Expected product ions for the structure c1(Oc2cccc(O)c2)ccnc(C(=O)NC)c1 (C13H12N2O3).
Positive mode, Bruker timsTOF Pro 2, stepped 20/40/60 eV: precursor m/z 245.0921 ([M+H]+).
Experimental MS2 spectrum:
245.0927:65[C13H13N2O3+] 227.0823:78[C13H11N2O2+] 214.0504:7[C12H8NO3+] 204.0661:9 200.0714:4[C12H10NO2+] 186.0555:100[C11H8NO2+] 185.0476:2[C11H7NO2+] 159.0448:2 158.0605:6[C10H8NO+] 140.0500:15[C10H6N+] 131.0507:26 130.0655:14 118.0419:3 115.0546:3 113.0391:4 103.0548:26 93.0339:3[C6H5O+] 89.0389:3 77.0392:9[C6H5+]
